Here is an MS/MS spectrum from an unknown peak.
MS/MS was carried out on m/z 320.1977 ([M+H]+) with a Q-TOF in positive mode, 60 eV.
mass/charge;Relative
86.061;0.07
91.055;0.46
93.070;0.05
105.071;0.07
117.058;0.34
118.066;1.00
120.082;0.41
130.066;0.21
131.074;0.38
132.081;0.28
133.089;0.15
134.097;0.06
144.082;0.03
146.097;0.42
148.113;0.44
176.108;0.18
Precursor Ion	C17H26N3O3+
Fragments	148.113 C10H14N+; 146.097 C10H12N+; 120.082 C8H10N+; 118.066 C8H8N+; 91.055 C7H7+
Formula	C17H25N3O3
Rdbe	7
Smiles	N1(c2ccccc2CN(C)C(=O)C2CC(O)CN2)CCOCC1
